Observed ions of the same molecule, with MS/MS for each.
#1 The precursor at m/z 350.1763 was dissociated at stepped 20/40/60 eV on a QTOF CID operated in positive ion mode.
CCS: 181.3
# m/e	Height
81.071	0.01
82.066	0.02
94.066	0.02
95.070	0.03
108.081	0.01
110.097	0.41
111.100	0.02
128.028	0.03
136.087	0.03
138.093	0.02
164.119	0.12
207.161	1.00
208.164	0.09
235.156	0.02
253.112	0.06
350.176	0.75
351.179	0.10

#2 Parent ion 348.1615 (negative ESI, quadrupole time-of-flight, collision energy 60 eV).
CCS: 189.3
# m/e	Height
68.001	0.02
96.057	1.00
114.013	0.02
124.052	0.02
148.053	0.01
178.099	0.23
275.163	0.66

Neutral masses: 349.1690 from 350.1763 as [M+H]+; 349.1688 from 348.1615 as [M-H]-.
Formula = C15H23N7OS
Fragments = from the [M+H]+ precursor, 253.112 C11H17N4OS+; 207.161 C11H19N4+; 164.119 C9H14N3+; 136.087 C7H10N3+; 110.097 C7H12N+
Smiles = Cc1nc(C)n(CC2CCCN(CC(=O)Nc3nnc(C)s3)C2)n1
